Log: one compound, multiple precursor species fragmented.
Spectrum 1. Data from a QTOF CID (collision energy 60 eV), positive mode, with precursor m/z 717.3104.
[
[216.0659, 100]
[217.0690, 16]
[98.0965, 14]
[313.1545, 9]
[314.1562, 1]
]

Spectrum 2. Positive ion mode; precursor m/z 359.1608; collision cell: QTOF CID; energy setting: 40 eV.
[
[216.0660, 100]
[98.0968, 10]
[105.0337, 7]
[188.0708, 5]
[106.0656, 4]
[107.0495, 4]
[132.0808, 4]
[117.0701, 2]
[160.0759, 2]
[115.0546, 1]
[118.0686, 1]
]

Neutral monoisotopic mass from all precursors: 358.1516 from 717.3104 as [2M+H]+; 358.1535 from 359.1608 as [M+H]+.
- Suggest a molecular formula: C19H22N2O5
- Fragment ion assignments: from the [2M+H]+ precursor, 313.1545 C18H21N2O3+; 216.0659 C12H10NO3+; 98.0965 C6H12N+
- SMILES: O=C(NC1(C(=O)O)CCCCC1)c1ccc(CN2C(=O)CCC2=O)cc1
- Any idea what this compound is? 1-{4-[(2,5-dioxopyrrolidin-1-yl)methyl]benzamido}cyclohexane-1-carboxylic acid
